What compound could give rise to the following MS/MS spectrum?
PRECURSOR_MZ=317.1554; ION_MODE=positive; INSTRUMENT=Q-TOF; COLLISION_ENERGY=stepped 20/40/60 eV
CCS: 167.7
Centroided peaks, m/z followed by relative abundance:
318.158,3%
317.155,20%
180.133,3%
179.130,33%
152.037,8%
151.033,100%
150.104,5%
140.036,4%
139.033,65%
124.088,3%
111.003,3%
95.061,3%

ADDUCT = [M+H]+
FORMULA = C15H20N6S
SMILES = CCc1nc2n(n1)CC(NCc1c(C)nc3sccn13)CC2
